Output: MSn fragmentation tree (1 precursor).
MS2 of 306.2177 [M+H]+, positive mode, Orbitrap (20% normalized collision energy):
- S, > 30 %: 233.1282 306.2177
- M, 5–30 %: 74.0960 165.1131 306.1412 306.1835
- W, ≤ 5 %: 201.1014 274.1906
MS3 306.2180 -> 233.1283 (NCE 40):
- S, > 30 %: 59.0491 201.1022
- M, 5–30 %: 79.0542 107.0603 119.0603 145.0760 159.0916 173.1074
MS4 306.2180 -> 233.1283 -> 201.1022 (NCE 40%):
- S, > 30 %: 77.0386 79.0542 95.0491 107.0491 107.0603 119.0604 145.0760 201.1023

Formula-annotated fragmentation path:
C17H28N3O2+ -(C4H11N)-> C13H17N2O2+ -(CH4O)-> C12H13N2O+
FORMULA: C17H27N3O2
SMILES: CCN(CC)C(=O)C1C2CCC1(c1ccnn1CCOC)C2
NAME: N,N-diethyl-1-[1-(2-methoxyethyl)-1H-pyrazol-5-yl]bicyclo[2.1.1]hexane-5-carboxamide
